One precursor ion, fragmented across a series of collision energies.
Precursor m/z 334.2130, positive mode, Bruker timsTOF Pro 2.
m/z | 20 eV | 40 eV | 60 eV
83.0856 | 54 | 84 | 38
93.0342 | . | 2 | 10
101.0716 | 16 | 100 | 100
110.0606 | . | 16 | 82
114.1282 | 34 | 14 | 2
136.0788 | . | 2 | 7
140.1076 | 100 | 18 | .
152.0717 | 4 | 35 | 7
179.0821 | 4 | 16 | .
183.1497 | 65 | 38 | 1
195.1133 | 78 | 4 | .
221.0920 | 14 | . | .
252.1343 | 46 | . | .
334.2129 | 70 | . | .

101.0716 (C4H9N2O+) becomes the base peak at high energy, while 140.1076 (C8H14NO+) holds that role at low energy.
- Adduct: [M+H]+
- What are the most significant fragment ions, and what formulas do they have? 252.1343 C12H18N3O3+; 221.0920 C11H13N2O3+; 195.1133 C10H15N2O2+; 183.1497 C10H19N2O+; 179.0821 C9H11N2O2+; 152.0717 C8H10NO2+; 140.1076 C8H14NO+; 114.1282 C7H16N+
- Determine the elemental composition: C18H27N3O3
- Resolved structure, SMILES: CC(=O)Nc1cccc(OCCNC(=O)N(C)C2CCCCC2)c1
- What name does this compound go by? N-[3-(2-{[cyclohexyl(methyl)carbamoyl]amino}ethoxy)phenyl]acetamide
